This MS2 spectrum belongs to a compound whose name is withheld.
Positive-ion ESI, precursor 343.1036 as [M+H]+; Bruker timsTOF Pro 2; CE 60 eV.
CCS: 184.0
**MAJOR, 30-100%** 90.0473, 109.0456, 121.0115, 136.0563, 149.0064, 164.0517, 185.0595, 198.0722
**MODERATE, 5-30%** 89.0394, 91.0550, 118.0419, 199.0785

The [M+H]+ assignment implies a neutral mass of 343.1036 - 1.0073 = 342.0963 Da.
Elemental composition C17H15FN4OS (+3.7 ppm, RDBE 12), picked from 88 formulas within 10 ppm.
Fragment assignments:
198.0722 C13H9FN+, loss of C4H7N3OS
149.0064 C8H5OS+, loss of C9H11FN4
136.0563 C8H7FN+, loss of C9H9N3OS
109.0456 C7H6F+, loss of C10H10N4OS; fluorobenzyl
Q: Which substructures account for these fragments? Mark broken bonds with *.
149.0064 *SCc1ccccc1C(*)=O
109.0456 *c1ccc(F)c(C)c1
Everything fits Cc1cc(NC(=O)c2ccccc2CSc2nnc[nH]2)ccc1F, a C17H15FN4OS molecule.
A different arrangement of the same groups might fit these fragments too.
